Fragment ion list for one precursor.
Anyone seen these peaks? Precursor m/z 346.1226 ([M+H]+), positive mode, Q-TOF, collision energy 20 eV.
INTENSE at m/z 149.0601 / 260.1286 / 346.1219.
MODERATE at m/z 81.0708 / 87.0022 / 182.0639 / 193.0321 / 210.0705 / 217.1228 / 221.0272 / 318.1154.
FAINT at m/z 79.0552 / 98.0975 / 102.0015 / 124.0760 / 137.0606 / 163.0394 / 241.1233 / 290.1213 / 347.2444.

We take [M+H]+, so the intact neutral weighs 346.1226 - 1.0073 = 345.1153 Da.
Mass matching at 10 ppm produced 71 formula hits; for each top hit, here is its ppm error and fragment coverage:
C10H19N9OS2 -0.2 ppm, 89%
C17H19N3O3S +1.8 ppm, 90%
C12H20ClN7OS +4.2 ppm, 91%
C11H20N7O2PS +4.8 ppm, 89%
C12H20ClN7OS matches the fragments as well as C17H19N3O3S; still, the formula is C17H19N3O3S (+1.8 ppm, RDBE 10).
Annotated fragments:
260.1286 C15H18NO3+, loss of C2H2N2S
217.1228 C14H17O2+, loss of C3H3N3OS
210.0705 C9H12N3OS+, loss of C8H8O2
149.0601 C9H9O2+, loss of C8H11N3OS
98.0975 C6H12N+, loss of C11H8N2O3S
87.0022 C2H3N2S+, loss of C15H17NO3
81.0708 C6H9+, loss of C11H11N3O3S
Substructures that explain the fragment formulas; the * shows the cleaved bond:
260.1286 *C(=O)NCC1(c2ccc3c(c2)OCCO3)CCCC1
217.1228 *CC1(c2ccc3c(c2)OCCO3)CCCC1
210.0705 *C1(CNC(=O)c2cnns2)CCCC1
98.0975 *NCC1(*)CCCC1
The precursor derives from N-{[1-(2,3-dihydro-1,4-benzodioxin-6-yl)cyclopentyl]methyl}-1,2,3-thiadiazole-5-carboxamide (C17H19N3O3S), SMILES O=C(NCC1(c2ccc3c(c2)OCCO3)CCCC1)c1cnns1.
